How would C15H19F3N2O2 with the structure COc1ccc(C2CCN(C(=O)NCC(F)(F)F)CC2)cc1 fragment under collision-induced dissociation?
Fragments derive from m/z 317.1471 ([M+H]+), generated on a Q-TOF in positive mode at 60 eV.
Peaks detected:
high (30-100%): 121.0654,91.0551. mid (5-30%): 84.0817 [C5H10N+],106.0105 [C3H2F2NO+],77.0395,145.0653 [C10H9O+],134.0726 [C9H10O+],115.0547 [C9H7+],131.0494 [C9H7O+],103.0549,133.0657,117.0704 [C9H9+],128.0627,146.0725 [C10H10O+],105.0702 [C8H9+],129.0699 [C10H9+],160.0890,147.0805 [C10H11O+],119.0503. low (0-5%): 79.0548 [C6H7+].
